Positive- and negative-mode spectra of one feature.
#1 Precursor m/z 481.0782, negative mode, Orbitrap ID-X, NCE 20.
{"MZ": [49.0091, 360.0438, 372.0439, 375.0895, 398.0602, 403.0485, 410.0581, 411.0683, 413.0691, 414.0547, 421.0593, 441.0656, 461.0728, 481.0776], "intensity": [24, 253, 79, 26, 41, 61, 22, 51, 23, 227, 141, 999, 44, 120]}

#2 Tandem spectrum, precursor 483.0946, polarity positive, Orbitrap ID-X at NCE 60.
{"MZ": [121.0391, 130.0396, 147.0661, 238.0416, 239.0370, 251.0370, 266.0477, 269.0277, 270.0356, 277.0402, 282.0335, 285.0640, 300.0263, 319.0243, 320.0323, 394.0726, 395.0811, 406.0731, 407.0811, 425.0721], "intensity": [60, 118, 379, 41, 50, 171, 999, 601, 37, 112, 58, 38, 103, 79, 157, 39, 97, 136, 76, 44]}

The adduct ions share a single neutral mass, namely 482.0855 from 481.0782 as [M-H]-, 482.0873 from 483.0946 as [M+H]+.
FORMULA: C23H14ClF3N6O
FRAGMENTS: from the [M-H]- precursor, 461.0728 C23H12ClF2N6O-; 441.0656 C23H11ClFN6O-; 421.0593 C23H10ClN6O-
NAME: Seletalisib
SMILES: [O-][n+]1cccc(-c2nc3c(Cl)cccc3cc2C(Nc2ncnc3cccnc23)C(F)(F)F)c1
